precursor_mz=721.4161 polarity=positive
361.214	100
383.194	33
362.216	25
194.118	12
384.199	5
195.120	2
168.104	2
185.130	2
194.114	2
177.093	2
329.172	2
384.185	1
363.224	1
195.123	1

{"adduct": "[2M+H]+", "formula": "C20H28N2O4", "precursor_ion": "C40H57N4O8+", "smiles": "COC(=O)CC(NC(=O)C(C)NC(=O)C1CCCC1)c1ccc(C)cc1", "instrument": "Bruker timsTOF Pro 2", "collision_energy": "20 eV", "ccs": "263.6"}
